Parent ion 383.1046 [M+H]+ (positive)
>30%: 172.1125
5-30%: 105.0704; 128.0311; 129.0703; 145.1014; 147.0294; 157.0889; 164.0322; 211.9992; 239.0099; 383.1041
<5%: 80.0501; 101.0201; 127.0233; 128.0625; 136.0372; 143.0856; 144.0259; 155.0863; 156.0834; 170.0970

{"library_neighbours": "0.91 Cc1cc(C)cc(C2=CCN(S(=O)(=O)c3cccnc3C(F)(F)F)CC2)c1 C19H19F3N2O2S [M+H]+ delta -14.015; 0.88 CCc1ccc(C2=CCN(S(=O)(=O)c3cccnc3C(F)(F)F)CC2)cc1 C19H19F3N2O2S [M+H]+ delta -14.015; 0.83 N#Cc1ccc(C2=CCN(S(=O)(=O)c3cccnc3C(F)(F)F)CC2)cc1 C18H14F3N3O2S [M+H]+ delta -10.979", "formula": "C18H17F3N2O2S", "fragments": "239.0099 C7H6F3N2O2S+, 211.9992 C6H5F3NO2S+, 172.1125 C12H14N+, 157.0889 C11H11N+, 145.1014 C11H13+, 129.0703 C10H9+, 128.0625 C10H8+, 128.0311 C6H4F2N+", "rdbe": "10", "name": "5-{[4-(3-methylphenyl)-1,2,3,6-tetrahydropyridin-1-yl]sulfonyl}-2-(trifluoromethyl)pyridine", "smiles": "Cc1cccc(C2=CCN(S(=O)(=O)c3ccc(C(F)(F)F)nc3)CC2)c1", "instrument": "Bruker timsTOF Pro 2", "collision_energy": "20/40/60 eV combined", "ccs": "179.7"}
